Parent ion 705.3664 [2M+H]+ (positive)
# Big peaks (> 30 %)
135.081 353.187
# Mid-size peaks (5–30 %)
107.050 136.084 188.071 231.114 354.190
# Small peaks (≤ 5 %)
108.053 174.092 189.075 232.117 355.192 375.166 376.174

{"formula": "C21H24N2O3", "precursor_ion": "C42H49N4O6+", "fragments": "353.187 C21H25N2O3+, 231.114 C13H15N2O2+, 188.071 C11H10NO2+, 135.081 C9H11O+, 107.050 C7H7O+", "diagnostic_ions": "107.050 = hydroxybenzyl", "smiles": "CCOc1ccc(CN(C)C(=O)c2cccc(N3CCCC3=O)c2)cc1", "instrument": "Bruker timsTOF Pro 2", "collision_energy": "20/40/60 eV combined", "ccs": "270.8"}
